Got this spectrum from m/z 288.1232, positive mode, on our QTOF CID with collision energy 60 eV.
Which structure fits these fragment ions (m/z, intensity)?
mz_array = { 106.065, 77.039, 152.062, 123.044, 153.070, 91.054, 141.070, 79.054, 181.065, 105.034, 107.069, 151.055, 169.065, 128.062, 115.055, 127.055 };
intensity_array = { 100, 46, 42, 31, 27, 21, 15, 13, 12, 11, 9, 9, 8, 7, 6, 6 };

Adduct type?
[M+H]+
Deduce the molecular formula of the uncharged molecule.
C16H17NO4
Structure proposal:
NC(=O)c1ccc(COc2ccccc2OCCO)cc1
